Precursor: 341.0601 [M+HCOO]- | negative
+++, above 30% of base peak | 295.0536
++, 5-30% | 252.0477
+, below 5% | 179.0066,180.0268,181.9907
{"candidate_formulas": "C10H11F3N2O5 (-0.4 ppm), C11H15F2O5P (-2.1 ppm), C9H12N8S2 (-2.5 ppm), C12H15ClF2O4 (-2.7 ppm), C9H15ClFN4O2P (+4.7 ppm); 29 CHNOPSFCl formulas within 5 ppm", "formula": "C10H11F3N2O5", "name": "Trifluridine", "smiles": "c1(=O)[nH]c(=O)c(C(F)(F)F)cn1C1CC(O)C(CO)O1", "instrument": "Orbitrap ID-X", "collision_energy": "20% (normalized)"}
